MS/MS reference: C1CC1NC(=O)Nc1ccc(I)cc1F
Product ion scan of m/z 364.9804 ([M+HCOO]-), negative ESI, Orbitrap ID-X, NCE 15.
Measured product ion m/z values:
318.9738:100[C10H9FIN2O-] 235.9368:51[C6H4FIN-] 44.9976:16
